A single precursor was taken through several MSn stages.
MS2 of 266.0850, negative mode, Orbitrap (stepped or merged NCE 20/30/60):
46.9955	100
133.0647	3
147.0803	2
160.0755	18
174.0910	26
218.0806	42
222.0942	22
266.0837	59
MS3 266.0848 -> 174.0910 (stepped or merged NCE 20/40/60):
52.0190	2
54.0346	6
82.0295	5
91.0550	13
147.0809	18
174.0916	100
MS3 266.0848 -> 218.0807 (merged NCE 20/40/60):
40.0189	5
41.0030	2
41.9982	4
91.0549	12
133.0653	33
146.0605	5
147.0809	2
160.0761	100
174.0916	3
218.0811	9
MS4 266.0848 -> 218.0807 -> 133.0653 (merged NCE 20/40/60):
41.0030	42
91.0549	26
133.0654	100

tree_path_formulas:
C13H16NO3S- -(CH4S)-> C12H12NO3- -(C3H3NO2)-> C9H9O-
The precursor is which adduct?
[M-H]-
Neutral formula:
C13H17NO3S
Canonical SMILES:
CSCCC(NC(=O)c1ccc(C)cc1)C(=O)O
